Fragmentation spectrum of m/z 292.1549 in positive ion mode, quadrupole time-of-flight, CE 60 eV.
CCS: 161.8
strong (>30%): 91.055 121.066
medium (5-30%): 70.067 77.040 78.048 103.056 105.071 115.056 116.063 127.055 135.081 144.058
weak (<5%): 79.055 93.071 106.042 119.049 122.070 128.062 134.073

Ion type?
[M+H]+
From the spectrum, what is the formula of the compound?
C16H21NO4
What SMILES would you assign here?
COc1ccc(CCCC(=O)N2CCCC2C(=O)O)cc1
Give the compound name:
1-[4-(4-methoxyphenyl)butanoyl]pyrrolidine-2-carboxylic acid
